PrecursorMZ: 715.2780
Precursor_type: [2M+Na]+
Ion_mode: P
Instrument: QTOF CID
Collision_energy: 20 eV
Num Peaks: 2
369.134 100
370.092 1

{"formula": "C17H19FN4O3", "fragments": "369.134 C17H19FN4NaO3+"}
